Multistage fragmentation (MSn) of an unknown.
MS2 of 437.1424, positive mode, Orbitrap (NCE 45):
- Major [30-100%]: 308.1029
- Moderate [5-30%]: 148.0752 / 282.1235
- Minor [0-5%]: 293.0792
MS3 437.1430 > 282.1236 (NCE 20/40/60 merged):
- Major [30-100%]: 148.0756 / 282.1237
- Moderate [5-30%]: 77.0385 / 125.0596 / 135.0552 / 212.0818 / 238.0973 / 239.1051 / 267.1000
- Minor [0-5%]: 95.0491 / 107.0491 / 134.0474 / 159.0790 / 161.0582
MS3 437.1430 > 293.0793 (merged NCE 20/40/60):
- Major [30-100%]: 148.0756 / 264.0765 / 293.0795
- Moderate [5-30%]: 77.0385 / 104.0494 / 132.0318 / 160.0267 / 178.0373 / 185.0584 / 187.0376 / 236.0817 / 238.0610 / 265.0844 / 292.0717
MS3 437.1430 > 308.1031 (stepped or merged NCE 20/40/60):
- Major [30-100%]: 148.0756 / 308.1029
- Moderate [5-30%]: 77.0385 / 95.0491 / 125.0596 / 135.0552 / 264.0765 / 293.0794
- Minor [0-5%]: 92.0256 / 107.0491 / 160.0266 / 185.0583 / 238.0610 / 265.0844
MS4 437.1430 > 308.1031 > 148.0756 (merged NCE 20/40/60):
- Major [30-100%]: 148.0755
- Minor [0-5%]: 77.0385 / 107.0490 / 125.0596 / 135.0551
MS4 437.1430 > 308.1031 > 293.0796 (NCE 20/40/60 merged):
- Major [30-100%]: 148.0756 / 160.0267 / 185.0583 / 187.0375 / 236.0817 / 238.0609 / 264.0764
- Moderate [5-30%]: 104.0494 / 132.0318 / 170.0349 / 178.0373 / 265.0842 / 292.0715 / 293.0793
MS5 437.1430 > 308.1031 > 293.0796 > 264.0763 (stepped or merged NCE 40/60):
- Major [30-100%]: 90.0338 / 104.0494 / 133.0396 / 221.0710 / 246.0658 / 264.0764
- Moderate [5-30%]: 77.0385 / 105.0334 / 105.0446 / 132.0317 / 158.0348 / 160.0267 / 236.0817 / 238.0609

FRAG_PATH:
C23H19F2N4O3+ -(C7H3F2NO)-> C16H16N3O2+
C23H19F2N4O3+ -(C7H8F2N)-> C16H11N3O3+
C23H19F2N4O3+ -(C6H5F2N)-> C17H14N3O3+ -(CH3)-> C16H11N3O3+ -(CHO)-> C15H10N3O2+
Adduct	[M+H]+
Formula	C23H18F2N4O3
Smiles	c1c(NC(=O)Nc2cc(F)ccc2F)ccc2nc(C)n(-c3ccc(OC)cc3)c(=O)c12
